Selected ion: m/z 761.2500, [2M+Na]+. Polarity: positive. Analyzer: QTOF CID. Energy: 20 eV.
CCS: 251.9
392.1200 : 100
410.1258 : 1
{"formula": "C17H18F3N3O3", "precursor_ion": "C34H36F6N6NaO6+"}
